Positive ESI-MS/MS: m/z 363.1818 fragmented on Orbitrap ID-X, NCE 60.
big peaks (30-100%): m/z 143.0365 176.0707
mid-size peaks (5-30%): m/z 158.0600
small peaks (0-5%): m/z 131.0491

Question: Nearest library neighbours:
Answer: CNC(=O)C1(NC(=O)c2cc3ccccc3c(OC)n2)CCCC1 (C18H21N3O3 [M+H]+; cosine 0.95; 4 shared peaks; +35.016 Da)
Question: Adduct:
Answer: [M+H]+
Question: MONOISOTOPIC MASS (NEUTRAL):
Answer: 362.1743
Question: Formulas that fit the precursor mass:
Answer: C21H22N4O2 (+0.7 ppm), C17H27FO7 (+1.2 ppm), C11H28F2N6OS2 (+3.1 ppm); 35 CHNOPSFCl formulas within 5 ppm
Question: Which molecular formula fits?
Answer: C21H22N4O2
Question: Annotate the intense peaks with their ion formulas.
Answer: 158.0600 C10H8NO+, 143.0365 C9H5NO+
Question: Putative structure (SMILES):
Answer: COc1nc(C(=O)N2CCN(c3cnccc3C)CC2)cc2ccccc12
